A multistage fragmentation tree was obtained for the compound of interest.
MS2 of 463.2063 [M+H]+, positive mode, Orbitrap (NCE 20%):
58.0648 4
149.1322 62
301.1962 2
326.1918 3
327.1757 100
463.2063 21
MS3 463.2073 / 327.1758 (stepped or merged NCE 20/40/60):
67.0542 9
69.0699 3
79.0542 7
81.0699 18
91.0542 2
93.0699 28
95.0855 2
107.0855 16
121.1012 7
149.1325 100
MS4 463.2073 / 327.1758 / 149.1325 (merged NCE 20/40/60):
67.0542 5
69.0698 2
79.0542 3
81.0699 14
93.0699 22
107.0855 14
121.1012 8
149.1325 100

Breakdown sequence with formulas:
C24H32FN2O4S+, minus C3H8N2O2S gives C21H24FO2+, minus C10H7FO2 gives C11H17+
Q: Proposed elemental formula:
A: C24H31FN2O4S
Q: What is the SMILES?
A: O=C(NS(=O)(=O)N1CCC1)c1cc(C2CC2)c(OCC23CC4CC(CC(C4)C2)C3)cc1F
